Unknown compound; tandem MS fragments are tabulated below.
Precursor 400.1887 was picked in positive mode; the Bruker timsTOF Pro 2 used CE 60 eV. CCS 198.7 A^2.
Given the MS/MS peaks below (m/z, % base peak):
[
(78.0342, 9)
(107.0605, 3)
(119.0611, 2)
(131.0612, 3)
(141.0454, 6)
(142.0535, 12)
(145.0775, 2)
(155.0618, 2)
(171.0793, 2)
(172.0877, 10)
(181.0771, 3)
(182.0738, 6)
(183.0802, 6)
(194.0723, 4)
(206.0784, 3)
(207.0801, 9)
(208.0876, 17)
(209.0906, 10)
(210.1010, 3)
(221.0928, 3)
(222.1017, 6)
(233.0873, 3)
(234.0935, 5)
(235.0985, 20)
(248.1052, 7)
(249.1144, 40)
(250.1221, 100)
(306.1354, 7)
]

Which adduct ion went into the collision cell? [M+H]+. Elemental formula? C22H21N7O. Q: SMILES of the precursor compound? Cc1nn(-c2ccccn2)c2nc(C3CC3)cc(C(=O)N3CC(n4cccn4)C3)c12.
